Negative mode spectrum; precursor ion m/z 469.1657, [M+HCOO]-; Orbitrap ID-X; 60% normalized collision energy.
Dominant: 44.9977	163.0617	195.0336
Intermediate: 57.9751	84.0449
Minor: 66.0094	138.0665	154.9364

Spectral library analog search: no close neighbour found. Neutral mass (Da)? 424.1681. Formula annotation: C21H24N6O2S. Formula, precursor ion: C22H25N6O4S-. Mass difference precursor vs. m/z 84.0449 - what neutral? C18H19N5O3S. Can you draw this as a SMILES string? O=C(NCCc1c[nH]c2ccccc12)C1CCCN1c1nnc(N2CCCC2=O)s1.
